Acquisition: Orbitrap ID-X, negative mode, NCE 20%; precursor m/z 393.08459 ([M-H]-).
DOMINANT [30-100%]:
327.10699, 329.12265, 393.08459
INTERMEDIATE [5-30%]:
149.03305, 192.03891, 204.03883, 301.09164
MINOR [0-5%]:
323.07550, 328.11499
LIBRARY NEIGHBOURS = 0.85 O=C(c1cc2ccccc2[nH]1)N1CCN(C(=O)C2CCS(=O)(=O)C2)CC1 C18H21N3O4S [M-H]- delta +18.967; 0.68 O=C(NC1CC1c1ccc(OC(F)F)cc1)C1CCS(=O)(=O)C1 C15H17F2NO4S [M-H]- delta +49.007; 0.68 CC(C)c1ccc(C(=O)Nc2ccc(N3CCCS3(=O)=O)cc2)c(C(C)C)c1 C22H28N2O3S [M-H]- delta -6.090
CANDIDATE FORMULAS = C14H17F3N4O4S (-1.0 ppm), C12H24Cl2N2O8 (+2.3 ppm), C24H17ClF2O (-4.4 ppm), C11H17F2N8O2PS (+4.5 ppm); 95 CHNOPSFCl formulas within 5 ppm
FORMULA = C14H17F3N4O4S
SMILES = CNC(=O)C1CCS(=O)(=O)C12CN(C(=O)c1n[nH]c(C(F)(F)F)c1C)C2
